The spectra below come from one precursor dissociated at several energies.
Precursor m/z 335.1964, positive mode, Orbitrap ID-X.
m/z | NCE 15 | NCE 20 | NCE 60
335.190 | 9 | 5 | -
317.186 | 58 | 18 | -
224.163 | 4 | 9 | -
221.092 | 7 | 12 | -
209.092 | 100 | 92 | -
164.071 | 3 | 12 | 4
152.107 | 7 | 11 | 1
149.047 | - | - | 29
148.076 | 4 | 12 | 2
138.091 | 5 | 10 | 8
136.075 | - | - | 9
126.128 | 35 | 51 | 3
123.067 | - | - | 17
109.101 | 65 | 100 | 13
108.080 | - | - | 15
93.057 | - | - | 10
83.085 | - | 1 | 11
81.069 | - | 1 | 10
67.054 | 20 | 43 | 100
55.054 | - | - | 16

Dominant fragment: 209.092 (C10H13N2O3+) at low energy, 67.054 (C5H7+) at high energy.
What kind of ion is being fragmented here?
[M+H]+
Molecular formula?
C18H26N2O4
Predicted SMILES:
COc1ccc(C)cc1NC(=O)C(=O)NCC(O)C1CCCCC1
